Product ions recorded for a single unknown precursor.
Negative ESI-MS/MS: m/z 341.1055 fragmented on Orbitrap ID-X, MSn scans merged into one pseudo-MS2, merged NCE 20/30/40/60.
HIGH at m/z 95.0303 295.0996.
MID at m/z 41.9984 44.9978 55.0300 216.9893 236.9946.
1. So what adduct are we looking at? [M+HCOO]-
2. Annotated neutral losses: CH2O2 (formic acid from the adduct) to 295.0996
3. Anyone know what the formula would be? C16H13FN4O
4. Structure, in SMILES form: Cn1cnc(-c2cccc(NC(=O)c3ccc(F)cc3)c2)n1
